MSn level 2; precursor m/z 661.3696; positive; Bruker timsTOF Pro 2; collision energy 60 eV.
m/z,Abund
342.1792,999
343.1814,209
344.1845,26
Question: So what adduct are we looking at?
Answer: [2M+Na]+
Question: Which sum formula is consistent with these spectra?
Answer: C17H25N3O3
